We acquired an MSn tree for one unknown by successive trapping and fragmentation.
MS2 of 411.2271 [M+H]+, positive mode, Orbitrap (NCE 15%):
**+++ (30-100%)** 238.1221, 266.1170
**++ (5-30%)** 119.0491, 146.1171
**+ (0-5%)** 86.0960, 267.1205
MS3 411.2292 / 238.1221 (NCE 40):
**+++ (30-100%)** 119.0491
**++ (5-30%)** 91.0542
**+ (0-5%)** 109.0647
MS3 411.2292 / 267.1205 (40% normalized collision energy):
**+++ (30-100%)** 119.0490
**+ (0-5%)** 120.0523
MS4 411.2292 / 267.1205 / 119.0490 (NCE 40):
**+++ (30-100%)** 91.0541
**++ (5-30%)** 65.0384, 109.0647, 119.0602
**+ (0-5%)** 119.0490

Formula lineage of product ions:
C24H31N2O4+, minus C8H15NO3 gives C16H16NO+
1. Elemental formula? C24H30N2O4
2. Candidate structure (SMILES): O=C(NC(CC(C)C)C(=O)OC)C(Cc1ccccc1)NC(=O)c1ccc(C)cc1
